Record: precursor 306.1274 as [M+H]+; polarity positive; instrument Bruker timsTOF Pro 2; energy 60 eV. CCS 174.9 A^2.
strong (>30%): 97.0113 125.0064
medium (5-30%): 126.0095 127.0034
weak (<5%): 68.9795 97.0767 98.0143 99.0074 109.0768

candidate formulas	C9H18F3N3O5 (+0.9 ppm), C15H19N3O2S (+1.1 ppm), C12H17F6NO (-4.3 ppm), C8H22ClFN5O2P (+5.8 ppm), C7H15F4N7O2 (-7.2 ppm); 40 CHNOPSFCl formulas within 10 ppm
formula	C15H19N3O2S
smiles	Cc1cscc1C(=O)NC1CCOC1c1cnn(C)c1C
